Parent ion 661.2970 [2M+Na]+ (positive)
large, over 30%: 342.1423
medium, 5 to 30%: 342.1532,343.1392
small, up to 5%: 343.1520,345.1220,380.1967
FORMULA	C16H21N3O4
INSTRUMENT	Bruker timsTOF Pro 2
COLLISION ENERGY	20 eV
CCS	263.0
